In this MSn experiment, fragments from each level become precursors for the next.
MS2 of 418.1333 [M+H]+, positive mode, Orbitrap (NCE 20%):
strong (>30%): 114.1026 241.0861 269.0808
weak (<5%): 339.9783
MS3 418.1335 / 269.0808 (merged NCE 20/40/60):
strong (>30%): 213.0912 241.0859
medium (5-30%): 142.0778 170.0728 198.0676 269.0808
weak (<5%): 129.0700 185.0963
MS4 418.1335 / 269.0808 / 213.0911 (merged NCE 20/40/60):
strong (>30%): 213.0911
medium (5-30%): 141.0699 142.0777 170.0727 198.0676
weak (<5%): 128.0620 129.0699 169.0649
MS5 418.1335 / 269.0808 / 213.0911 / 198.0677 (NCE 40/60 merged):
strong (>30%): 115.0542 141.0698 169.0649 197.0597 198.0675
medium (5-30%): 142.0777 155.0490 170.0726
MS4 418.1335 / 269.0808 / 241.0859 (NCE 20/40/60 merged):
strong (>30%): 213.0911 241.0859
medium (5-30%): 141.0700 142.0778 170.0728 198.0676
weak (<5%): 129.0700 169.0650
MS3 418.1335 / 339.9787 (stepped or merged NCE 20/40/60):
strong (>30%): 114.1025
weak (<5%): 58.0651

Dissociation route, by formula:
C21H24NO6S+, minus C5H11NO2S gives C16H13O4+, minus C2O2 gives C14H13O2+, minus CH3 gives C13H10O2+
C21H24NO6S+, minus C5H11NO2S gives C16H13O4+, minus CO gives C15H13O3+
Assigned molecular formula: C21H23NO6S
SMILES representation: Cc1coc2c1c(C)cc1oc(=O)c(CC(=O)NC3(C)CCS(=O)(=O)C3)c(C)c12
